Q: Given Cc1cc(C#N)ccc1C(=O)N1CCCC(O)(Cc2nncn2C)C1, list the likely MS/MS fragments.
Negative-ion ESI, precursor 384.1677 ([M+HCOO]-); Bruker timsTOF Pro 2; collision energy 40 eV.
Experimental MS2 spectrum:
#peak_mz	int [%]
96.0450	3
116.0510	51
140.0514	3
155.0462	3
158.0609	8
171.0520	3
171.0561	10
184.0775	3
198.0432	7
223.0878	16
225.0668	3
241.0993	100
